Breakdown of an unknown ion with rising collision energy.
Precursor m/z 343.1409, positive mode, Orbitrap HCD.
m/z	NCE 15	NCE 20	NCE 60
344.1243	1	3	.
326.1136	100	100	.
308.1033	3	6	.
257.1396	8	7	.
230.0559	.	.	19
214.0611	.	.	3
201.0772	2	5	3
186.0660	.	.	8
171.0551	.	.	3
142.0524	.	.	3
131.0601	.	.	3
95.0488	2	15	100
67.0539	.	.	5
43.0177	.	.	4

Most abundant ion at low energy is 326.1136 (C17H16N3O4+); at high energy it is 95.0488 (C6H7O+).
adduct	[M+NH4]+
fragments	326.1136 C17H16N3O4+; 230.0559 C11H8N3O3+; 95.0488 C6H7O+
formula	C17H15N3O4
smiles	Cc1ccc(CC(=O)Nc2cccc(-n3ccc(C(=O)O)n3)c2)o1
